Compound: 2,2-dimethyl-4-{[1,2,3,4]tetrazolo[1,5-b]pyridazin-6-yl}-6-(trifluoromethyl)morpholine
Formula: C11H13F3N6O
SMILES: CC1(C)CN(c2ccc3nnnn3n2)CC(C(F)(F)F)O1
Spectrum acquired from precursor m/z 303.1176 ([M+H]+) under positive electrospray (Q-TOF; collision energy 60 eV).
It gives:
75.006 ... 9 <C3HF2+>
84.025 ... 25
98.042 ... 8
101.020 ... 39 <C5H3F2+>
106.065 ... 11
112.039 ... 8 <C3H5F3N+>
124.038 ... 30 <C4H5F3N+>
148.037 ... 72 <C6H5F3N+>
154.046 ... 9
164.032 ... 9 <C6H5F3NO+>
166.048 ... 8 <C6H7F3NO+>
166.086 ... 11
168.065 ... 9 <C6H9F3NO+>
204.064 ... 13
204.073 ... 8
220.096 ... 100
CCS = 166.2
